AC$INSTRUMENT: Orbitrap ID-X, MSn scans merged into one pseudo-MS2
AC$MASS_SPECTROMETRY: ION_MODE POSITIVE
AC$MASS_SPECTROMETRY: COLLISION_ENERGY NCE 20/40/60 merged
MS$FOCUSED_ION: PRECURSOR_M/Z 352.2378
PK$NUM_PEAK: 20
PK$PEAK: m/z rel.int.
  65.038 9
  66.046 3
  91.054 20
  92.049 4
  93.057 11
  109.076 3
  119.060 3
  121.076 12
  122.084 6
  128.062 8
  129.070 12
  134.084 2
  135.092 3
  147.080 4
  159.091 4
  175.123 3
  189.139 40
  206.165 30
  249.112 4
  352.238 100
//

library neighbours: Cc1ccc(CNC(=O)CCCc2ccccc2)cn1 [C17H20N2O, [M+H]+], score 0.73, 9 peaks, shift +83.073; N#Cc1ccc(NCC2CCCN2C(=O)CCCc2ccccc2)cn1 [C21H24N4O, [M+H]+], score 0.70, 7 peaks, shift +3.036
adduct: [M+H]+
formula: C22H29N3O
fragments: 206.165 C12H20N3+; 189.139 C12H17N2+; 129.070 C10H9+; 128.062 C10H8+; 121.076 C7H9N2+; 93.057 C6H7N+; 91.054 C7H7+; 65.038 C5H5+
smiles: Cc1cc(N2CCC(CNC(=O)CCCc3ccccc3)CC2)ccn1
